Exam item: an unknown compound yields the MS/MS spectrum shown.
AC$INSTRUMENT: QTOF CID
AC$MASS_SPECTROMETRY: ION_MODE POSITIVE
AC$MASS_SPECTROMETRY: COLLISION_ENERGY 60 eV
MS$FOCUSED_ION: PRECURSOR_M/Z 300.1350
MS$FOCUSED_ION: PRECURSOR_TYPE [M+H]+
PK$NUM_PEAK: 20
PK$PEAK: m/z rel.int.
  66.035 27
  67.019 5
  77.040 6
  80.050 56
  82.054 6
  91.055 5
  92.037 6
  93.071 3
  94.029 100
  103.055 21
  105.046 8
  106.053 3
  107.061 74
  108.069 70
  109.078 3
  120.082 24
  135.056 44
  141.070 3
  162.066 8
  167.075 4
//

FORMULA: C16H17N3O3
GROUPS: carboxylic acid; amide; benzene ring; pyrimidine
SMILES: Cc1ncc(C(=O)NC(Cc2ccccc2)C(=O)O)c(C)n1
NAME: (2R)-2-[(2,4-dimethylpyrimidin-5-yl)formamido]-3-phenylpropanoic acid
